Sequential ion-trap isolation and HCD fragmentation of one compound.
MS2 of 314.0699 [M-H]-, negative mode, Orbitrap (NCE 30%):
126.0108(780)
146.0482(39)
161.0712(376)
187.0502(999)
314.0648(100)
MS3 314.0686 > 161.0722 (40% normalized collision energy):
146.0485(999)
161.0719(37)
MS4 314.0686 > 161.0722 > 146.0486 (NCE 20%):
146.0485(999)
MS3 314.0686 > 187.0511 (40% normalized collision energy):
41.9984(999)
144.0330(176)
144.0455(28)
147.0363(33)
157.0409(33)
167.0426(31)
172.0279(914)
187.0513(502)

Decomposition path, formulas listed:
C16H13ClN3O2- -(C7H4ClNO)-> C9H9N2O- -(CH3)-> C8H6N2O-
C16H13ClN3O2- -(C6H6ClN)-> C10H7N2O2-
FORMULA: C16H14ClN3O2
SMILES: CN1C(=O)Cc2cc(NC(=O)Nc3cccc(Cl)c3)ccc21
